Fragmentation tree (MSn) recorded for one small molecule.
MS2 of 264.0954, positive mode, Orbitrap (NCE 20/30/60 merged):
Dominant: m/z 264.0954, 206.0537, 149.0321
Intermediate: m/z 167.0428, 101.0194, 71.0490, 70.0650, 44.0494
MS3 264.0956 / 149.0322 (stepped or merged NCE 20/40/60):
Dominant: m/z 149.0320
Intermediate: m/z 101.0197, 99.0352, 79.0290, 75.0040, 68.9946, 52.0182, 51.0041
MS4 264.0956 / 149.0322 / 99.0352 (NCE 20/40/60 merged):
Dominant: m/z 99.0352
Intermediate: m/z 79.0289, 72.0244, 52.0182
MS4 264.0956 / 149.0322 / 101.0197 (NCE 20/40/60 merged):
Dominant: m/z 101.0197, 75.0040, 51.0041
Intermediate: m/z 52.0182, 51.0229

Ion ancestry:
C10H13F3N3O2+, minus C5H9NO2 gives C5H4F3N2+, minus CF2 gives C4H4FN2+
C10H13F3N3O2+, minus C5H9NO2 gives C5H4F3N2+, minus FHN2 gives C5H3F2+
ADDUCT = [M+H]+
FORMULA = C10H12F3N3O2
SMILES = O=C(Cn1ccc(C(F)(F)F)n1)N1CC(CO)C1
